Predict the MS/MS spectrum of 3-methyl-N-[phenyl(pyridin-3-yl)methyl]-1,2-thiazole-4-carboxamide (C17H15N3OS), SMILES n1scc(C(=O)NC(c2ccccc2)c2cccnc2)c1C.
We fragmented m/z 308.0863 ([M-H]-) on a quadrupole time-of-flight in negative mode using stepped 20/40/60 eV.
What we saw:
98.006 = 31; 102.034 = 49; 209.071 = 56; 262.108 = 5; 308.086 = 100.
